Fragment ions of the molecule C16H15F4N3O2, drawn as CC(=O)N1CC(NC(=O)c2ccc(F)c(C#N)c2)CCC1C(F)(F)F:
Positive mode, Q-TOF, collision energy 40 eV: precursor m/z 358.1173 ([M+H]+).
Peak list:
98.022 = 2.2 C2H3F3N+
115.036 = 2.2
124.038 = 2.2 C4H5F3N+
132.063 = 5.6 C6H8F2N+
148.020 = 31.8
152.069 = 100.0 C6H9F3N+
316.109 = 4.4 C14H14F4N3O+
Ion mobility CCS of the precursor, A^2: 187.5
